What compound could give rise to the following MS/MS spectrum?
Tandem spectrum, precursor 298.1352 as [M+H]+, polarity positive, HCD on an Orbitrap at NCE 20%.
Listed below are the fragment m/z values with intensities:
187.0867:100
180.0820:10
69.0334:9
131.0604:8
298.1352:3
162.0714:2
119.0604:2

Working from [M+H]+: M = 298.1352 - 1.0073 = 297.1279 Da.
Neutral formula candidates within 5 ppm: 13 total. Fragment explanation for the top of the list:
C17H16FN3O +0.6 ppm, 100%
C7H14F3N9O +2.0 ppm, 99%
C14H17F2N3O2 -3.2 ppm, 100%
Coverage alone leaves C17H16FN3O and C14H17F2N3O2 tied. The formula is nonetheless C17H16FN3O (+0.6 ppm, RDBE 11).
Product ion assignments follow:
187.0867 C11H11N2O+, loss of C6H6FN
180.0820 C10H11FNO+, loss of C7H6N2
131.0604 C8H7N2+, loss of C9H10FNO
69.0334 C4H5O+, loss of C13H12FN3
Structural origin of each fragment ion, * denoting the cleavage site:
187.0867 *C(=O)C(C)Cn1ncc2ccccc21
180.0820 *CC(C)C(=O)Nc1ccc(F)cc1
131.0604 *Cn1ncc2ccccc21
69.0334 *CC(C)C(*)=O
Record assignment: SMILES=CC(Cn1ncc2ccccc21)C(=O)Nc1ccc(F)cc1; formula=C17H16FN3O
